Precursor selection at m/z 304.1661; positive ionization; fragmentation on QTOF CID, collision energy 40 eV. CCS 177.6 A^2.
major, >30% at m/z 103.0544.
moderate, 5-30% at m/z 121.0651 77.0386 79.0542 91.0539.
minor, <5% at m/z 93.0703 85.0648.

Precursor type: [M+H]+
Possible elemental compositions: C16H21N3O3 (+1.8 ppm), C14H26NO4P (-3.7 ppm), C10H22N7O2P (+5.2 ppm), C9H18FN9O2 (+6.8 ppm), C13H25N3O3S (-9.4 ppm); 20 CHNOPSFCl formulas within 10 ppm
Identify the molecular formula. C16H21N3O3
Key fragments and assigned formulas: 121.0651 C8H9O+; 103.0544 C8H7+; 91.0539 C7H7+; 79.0542 C6H7+; 77.0386 C6H5+
Deduced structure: OCC(NCc1noc(C2CCOCC2)n1)c1ccccc1
Putative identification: 2-({[5-(oxan-4-yl)-1,2,4-oxadiazol-3-yl]methyl}amino)-2-phenylethan-1-ol
